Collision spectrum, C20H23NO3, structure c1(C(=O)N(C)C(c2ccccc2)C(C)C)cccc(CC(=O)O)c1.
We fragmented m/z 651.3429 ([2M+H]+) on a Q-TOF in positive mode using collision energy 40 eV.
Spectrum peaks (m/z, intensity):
```
[91.055, 20%] = C7H7+
[133.101, 68%] = C10H13+
[148.077, 6%] = C9H10NO+
[194.081, 100%] = C10H12NO3+
[326.174, 56%] = C20H24NO3+
```
Collision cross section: 249.4
